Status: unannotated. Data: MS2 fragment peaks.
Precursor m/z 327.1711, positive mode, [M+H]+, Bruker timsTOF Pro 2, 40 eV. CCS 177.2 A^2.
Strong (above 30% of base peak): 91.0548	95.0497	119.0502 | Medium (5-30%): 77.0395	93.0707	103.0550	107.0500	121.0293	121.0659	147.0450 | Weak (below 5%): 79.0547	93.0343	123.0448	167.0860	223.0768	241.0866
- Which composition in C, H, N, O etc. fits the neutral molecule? C19H22N2O3
- Compound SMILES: NC1CCN(C(=O)c2ccccc2OCCOc2ccccc2)C1
- What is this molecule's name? (3S)-1-[2-(2-phenoxyethoxy)benzoyl]pyrrolidin-3-amine
